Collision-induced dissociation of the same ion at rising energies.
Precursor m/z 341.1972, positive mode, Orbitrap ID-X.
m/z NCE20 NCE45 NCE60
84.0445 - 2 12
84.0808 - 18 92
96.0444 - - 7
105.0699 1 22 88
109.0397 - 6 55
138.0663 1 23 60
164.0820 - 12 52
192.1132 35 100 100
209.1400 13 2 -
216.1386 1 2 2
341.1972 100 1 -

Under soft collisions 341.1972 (C19H25N4O2+) leads; under hard collisions 192.1132 (C10H14N3O+) leads.
ADDUCT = [M+H]+
FORMULA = C19H24N4O2
SMILES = Cc1ccc(CC(=O)NC2CCCN(c3nc(C)cc(=O)[nH]3)C2)cc1
